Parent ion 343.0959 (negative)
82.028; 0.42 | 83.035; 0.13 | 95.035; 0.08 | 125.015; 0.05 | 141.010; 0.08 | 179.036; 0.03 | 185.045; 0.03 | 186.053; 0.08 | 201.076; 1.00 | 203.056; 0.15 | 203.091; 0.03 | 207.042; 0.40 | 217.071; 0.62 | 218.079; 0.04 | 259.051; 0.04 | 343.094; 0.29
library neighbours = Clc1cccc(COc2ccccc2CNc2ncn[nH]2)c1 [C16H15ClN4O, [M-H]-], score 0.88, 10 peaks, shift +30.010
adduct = [M-H]-
candidate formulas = C15H18F6S (-0.5 ppm), C12H22FO8P (-1.3 ppm), C17H17ClN4O2 (-2.4 ppm); 48 CHNOPSFCl formulas within 5 ppm
formula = C17H17ClN4O2
precursor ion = C17H16ClN4O2-
smiles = [nH]1ncnc1NCc1cccc(OC)c1OCc1ccc(Cl)cc1
instrument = Orbitrap ID-X
collision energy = 20% (normalized)
